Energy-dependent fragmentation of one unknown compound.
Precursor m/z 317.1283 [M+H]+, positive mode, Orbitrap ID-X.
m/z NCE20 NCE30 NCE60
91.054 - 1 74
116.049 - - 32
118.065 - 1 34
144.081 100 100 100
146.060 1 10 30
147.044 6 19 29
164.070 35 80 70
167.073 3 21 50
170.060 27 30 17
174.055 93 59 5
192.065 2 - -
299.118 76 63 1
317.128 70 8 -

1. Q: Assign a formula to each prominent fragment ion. 299.118 C20H15N2O+, 174.055 C10H8NO2+, 170.060 C11H8NO+, 167.073 C12H9N+, 146.060 C9H8NO+, 144.081 C10H10N+, 118.065 C8H8N+, 116.049 C8H6N+
2. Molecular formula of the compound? C20H16N2O2
3. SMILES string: o1nc(CC(=O)Nc2ccc3ccccc3c2)c2cc(C)ccc12
